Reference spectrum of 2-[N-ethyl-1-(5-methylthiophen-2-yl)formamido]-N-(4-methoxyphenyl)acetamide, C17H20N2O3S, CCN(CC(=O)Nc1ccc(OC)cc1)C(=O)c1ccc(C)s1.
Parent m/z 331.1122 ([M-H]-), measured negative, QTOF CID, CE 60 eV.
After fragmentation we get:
BEGIN PEAKS
  mz: 78.0354, I: 46, annotation: C5H4N-
  mz: 97.0122, I: 37, annotation: C5H5S-
  mz: 106.0294, I: 47, annotation: C6H4NO-
  mz: 107.0566, I: 3
  mz: 118.0310, I: 12, annotation: C7H4NO-
  mz: 134.0242, I: 100, annotation: C7H4NO2-
  mz: 189.0280, I: 3
  mz: 204.0527, I: 3, annotation: C10H8N2O3-
END PEAKS
